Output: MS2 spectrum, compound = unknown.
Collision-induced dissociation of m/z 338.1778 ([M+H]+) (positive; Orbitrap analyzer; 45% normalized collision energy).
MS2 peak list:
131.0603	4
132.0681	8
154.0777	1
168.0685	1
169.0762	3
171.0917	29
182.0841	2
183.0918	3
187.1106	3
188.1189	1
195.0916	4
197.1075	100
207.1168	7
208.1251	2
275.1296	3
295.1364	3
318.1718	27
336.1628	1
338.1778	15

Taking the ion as [M+H]+, the neutral mass is 338.1778 - 1.0073 = 337.1705 Da.
Note: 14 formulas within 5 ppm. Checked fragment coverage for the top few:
C19H20FN5 +0.7 ppm, 100%
C16H21F2N5O -2.6 ppm, 80%
C11H24FN7O2S +2.7 ppm, 75%
best_formula=C19H20FN5 ppm_error=+0.7 rdbe=12
Peak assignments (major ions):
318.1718 C19H20N5+, loss of hydrogen fluoride (FH)
197.1075 C13H13N2+, loss of C6H8FN3
195.0916 C13H11N2+, loss of C6H10FN3
171.0917 C11H11N2+, loss of C8H10FN3
131.0603 C8H7N2+, loss of C11H14FN3
Assigned: 2-[1-(6-ethyl-5-fluoropyrimidin-4-yl)piperidin-4-yl]-1,8-naphthyridine / C19H20FN5 / CCc1ncnc(N2CCC(c3ccc4cccnc4n3)CC2)c1F
